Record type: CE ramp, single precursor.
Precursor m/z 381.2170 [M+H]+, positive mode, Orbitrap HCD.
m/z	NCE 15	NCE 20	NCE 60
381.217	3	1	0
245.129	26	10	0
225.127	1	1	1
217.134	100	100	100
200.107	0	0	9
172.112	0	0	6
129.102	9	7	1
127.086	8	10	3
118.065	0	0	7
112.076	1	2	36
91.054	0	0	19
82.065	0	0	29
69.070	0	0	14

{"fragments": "245.129 C14H17N2O2+; 217.134 C13H17N2O+; 112.076 C6H10NO+; 91.054 C7H7+; 82.065 C5H8N+; 69.070 C5H9+", "formula": "C23H28N2O3", "smiles": "CC(C)c1cccc(OC(C(=O)N2CCC(C(N)=O)CC2)c2ccccc2)c1"}
